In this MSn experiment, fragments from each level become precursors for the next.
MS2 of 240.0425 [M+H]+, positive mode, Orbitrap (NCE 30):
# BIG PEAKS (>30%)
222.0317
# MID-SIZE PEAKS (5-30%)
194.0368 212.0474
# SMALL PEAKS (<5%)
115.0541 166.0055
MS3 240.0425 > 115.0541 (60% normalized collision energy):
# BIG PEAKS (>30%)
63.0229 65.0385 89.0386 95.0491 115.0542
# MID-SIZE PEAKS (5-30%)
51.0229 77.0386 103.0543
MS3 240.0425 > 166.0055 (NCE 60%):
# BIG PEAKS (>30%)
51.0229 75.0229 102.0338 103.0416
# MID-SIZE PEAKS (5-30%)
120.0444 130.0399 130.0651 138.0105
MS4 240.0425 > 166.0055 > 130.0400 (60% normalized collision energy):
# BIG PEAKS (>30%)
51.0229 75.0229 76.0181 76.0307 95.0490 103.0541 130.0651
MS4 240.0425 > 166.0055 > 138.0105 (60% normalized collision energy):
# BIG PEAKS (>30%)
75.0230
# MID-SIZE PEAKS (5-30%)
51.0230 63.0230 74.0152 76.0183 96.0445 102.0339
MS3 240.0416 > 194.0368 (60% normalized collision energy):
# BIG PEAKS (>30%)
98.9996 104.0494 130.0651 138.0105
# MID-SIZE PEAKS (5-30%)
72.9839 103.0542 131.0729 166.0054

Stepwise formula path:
C11H11ClNO3+ -(C3H6O2)-> C8H5ClNO+ -(CO)-> C7H5ClN+
C11H11ClNO3+ -(CH2O2)-> C10H9ClNO+
{"formula": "C11H10ClNO3", "smiles": "O=C(O)c1cc(N2CCCC2=O)ccc1Cl", "name": "2-CHLORO-5-(2-OXOPYRROLIDIN-1-YL)BENZOIC ACID"}
